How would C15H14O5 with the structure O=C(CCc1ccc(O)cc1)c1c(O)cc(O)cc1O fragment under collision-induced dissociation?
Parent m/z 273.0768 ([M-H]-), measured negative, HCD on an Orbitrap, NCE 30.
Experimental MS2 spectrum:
strong (>30%): 167.0349
medium (5-30%): 93.0341 119.0500 123.0450 125.0242 179.0346 273.0770
weak (<5%): 81.0342
